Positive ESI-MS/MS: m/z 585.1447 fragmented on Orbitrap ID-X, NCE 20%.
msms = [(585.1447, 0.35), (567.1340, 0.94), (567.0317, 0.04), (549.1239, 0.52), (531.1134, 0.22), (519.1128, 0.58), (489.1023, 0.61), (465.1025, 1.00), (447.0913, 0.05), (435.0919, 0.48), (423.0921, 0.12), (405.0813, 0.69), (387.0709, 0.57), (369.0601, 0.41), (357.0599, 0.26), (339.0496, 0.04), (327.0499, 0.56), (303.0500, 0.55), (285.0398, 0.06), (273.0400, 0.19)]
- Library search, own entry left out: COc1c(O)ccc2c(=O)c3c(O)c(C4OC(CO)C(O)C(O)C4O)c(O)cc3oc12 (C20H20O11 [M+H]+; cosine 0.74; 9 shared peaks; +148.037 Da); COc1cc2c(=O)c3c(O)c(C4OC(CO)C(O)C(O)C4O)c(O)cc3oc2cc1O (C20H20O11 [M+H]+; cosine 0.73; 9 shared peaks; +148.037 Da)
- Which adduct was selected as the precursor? [M+H]+
- Top-ranked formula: C25H28O16
- So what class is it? Organoheterocyclic compounds / Benzopyrans
- Structural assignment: O=c1c2cc(OC3OC(CO)C(O)C(O)C3O)c(O)cc2oc2cc(O)c(C3OC(CO)C(O)C(O)C3O)c(O)c12
- Compound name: Neomangiferin
- Family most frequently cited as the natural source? Gentianaceae
